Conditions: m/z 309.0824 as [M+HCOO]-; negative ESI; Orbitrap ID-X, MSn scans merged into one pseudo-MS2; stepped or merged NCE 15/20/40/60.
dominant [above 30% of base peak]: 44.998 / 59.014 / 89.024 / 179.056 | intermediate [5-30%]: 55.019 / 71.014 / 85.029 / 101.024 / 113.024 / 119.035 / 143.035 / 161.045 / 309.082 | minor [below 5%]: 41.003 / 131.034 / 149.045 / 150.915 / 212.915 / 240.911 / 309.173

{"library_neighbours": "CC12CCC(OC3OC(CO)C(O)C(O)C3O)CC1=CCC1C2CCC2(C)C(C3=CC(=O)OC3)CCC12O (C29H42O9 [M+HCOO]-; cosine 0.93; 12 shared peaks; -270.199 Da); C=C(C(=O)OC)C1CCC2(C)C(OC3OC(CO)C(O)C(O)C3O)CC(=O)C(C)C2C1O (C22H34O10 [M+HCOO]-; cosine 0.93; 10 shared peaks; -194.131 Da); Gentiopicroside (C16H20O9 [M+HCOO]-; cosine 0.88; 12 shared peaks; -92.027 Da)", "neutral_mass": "264.0845", "formula": "C10H16O8", "fragments": "179.056 C6H11O6-; 119.035 C4H7O4-; 89.024 C3H5O3-; 59.014 C2H3O2-; 44.998 CHO2-", "diagnostic_ions": "113.024 = hexuronic-acid or hexose ring fragment, 59.014 = acetate or sugar cross-ring ion", "groups": "lactone; alcohol; glycoside", "smiles": "C1(O)C(OC2COC(=O)C2)OC(CO)C(O)C1O", "name": "Kinsenoside"}
